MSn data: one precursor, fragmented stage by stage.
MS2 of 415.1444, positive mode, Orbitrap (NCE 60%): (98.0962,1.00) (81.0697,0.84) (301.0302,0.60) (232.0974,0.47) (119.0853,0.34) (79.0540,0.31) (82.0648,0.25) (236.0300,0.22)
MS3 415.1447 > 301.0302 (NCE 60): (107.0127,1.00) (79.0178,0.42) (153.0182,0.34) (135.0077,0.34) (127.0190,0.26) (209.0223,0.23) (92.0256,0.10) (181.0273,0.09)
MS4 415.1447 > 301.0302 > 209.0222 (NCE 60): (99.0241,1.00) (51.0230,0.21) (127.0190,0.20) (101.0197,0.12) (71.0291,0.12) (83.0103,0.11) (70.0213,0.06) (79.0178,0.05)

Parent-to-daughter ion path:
C17H21F6N2O3+ -(C6H14N2)-> C11H7F6O3+
ADDUCT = [M+H]+
FORMULA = C17H20F6N2O3
SMILES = O=C(NCC1CCCCN1)c1cc(OCC(F)(F)F)ccc1OCC(F)(F)F
NAME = flecainide
